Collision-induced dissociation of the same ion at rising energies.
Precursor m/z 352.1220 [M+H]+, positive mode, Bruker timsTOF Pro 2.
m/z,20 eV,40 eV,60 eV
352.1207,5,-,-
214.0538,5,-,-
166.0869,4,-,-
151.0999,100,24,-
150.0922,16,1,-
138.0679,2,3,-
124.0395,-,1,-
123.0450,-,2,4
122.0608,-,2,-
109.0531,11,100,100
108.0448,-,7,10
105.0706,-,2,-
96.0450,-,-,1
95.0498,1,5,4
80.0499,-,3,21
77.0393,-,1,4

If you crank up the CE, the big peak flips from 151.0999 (C9H13NO+) to 109.0531 (C6H7NO+).
FORMULA	C17H21NO5S
SMILES	CCCOc1ccccc1NS(=O)(=O)c1cc(OC)ccc1OC
NAME	2,5-dimethoxy-N-(2-propoxyphenyl)benzene-1-sulfonamide
